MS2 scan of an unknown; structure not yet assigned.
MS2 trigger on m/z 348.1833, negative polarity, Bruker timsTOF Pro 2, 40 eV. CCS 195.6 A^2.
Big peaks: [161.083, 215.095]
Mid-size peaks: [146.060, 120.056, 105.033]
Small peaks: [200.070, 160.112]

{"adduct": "[M-H]-", "formula": "C20H23N5O", "name": "N-{1,3-dimethyl-1H-pyrazolo[3,4-b]pyridin-5-yl}-2-(1,2,3,4-tetrahydroisoquinolin-2-yl)propanamide", "smiles": "C(=O)(Nc1cnc2c(c1)c(C)nn2C)C(C)N1CCc2ccccc2C1"}
